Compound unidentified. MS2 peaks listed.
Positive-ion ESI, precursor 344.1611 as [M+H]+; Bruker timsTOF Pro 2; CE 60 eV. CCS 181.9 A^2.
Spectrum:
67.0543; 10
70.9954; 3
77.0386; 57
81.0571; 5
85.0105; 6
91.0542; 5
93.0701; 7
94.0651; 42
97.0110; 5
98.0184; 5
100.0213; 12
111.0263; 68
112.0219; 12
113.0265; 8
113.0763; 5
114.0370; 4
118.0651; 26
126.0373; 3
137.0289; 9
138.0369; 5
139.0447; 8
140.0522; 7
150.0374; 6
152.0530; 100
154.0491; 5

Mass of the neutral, [M+H]+ basis: 344.1611 - 1.0073 = 343.1538 Da
Of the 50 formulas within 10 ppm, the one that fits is C16H23F2N3OS (+2.4 ppm, RDBE 6).
With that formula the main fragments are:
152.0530 C8H10NS+, loss of C8H14F2N2O
112.0219 C5H6NS+, loss of C11H18F2N2O
111.0263 C6H7S+, loss of C10H17F2N3O
100.0213 C4H6NS+, loss of C12H18F2N2O
94.0651 C6H8N+, loss of C10H16F2N2OS
77.0386 C6H5+, loss of C10H19F2N3OS
67.0543 C5H7+, loss of C11H17F2N3OS
The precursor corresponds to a C16H23F2N3OS species with structure C1CC(F)(F)CCC1CNC(=O)N1CCCC1c1csc(C)n1.
